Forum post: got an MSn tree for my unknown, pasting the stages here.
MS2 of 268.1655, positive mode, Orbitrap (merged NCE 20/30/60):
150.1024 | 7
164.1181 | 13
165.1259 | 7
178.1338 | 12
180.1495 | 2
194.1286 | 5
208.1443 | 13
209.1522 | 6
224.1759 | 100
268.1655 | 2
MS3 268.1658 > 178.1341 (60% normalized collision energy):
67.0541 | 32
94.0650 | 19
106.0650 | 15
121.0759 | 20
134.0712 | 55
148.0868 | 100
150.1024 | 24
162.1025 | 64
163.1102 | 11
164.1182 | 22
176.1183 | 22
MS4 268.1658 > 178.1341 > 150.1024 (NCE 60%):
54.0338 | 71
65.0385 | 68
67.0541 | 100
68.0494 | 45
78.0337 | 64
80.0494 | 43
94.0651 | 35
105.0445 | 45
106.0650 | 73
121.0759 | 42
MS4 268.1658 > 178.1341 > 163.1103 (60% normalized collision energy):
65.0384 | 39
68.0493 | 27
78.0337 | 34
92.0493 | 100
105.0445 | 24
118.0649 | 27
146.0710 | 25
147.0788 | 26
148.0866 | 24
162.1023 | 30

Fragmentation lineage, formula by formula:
C13H22N3O3+ -(C3H6O3)-> C10H16N3+ -(C2H4)-> C8H12N3+
C13H22N3O3+ -(C3H6O3)-> C10H16N3+ -(CH3)-> C9H13N3+
adduct: [M+H]+
formula: C13H21N3O3
smiles: c1(C(=O)O)nc(N(CC)CCO)cc(C(C)(C)C)n1
